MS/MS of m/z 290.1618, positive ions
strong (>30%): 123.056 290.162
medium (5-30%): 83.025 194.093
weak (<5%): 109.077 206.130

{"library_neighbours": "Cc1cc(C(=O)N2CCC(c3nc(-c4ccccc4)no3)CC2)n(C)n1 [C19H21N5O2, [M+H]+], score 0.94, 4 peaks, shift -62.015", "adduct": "[M+H]+", "formula": "C14H19N5O2", "fragments": "194.093 C9H12N3O2+, 123.056 C6H7N2O+, 83.025 C3H3N2O+", "smiles": "Cc1cc(C(=O)N2CCC(c3nc(C)no3)CC2)n(C)n1", "name": "1-(1,3-dimethyl-1H-pyrazole-5-carbonyl)-4-(3-methyl-1,2,4-oxadiazol-5-yl)piperidine", "instrument": "Bruker timsTOF Pro 2", "collision_energy": "20/40/60 eV combined", "ccs": "173.8"}
